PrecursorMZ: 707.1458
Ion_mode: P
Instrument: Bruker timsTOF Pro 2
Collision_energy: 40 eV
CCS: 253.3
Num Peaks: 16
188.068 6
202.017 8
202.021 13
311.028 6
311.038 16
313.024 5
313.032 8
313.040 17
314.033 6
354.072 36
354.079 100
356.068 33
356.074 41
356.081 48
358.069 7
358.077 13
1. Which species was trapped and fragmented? [2M+H]+
2. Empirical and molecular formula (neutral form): C16H17Cl2N3O2
3. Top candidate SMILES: CC(N)CC(=O)Nc1ccc(=O)n(Cc2ccc(Cl)c(Cl)c2)c1
4. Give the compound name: 3-amino-N-{1-[(3,4-dichlorophenyl)methyl]-6-oxo-1,6-dihydropyridin-3-yl}butanamide
